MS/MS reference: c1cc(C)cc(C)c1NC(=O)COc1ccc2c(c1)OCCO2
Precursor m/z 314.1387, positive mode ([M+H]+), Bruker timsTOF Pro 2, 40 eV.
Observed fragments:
79.0546 3 C6H7+
91.0548 4 C7H7+
93.0340 5 C6H5O+
96.0210 19 C5H4O2+
105.0704 3 C8H9+
107.0132 10 C6H3O2+
107.0734 4 C7H9N+
107.0863 3 C8H11+
109.0286 3 C6H5O2+
120.0813 100 C8H10N+
122.0960 7 C8H12N+
124.0161 3
134.0970 22 C9H12N+
135.0446 19 C8H7O2+
137.0602 26 C8H9O2+
147.0683 4 C9H9NO+
148.0757 6 C9H10NO+
151.0396 3 C8H7O3+
152.0475 48
165.0552 35 C9H9O3+
CCS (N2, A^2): 179.1
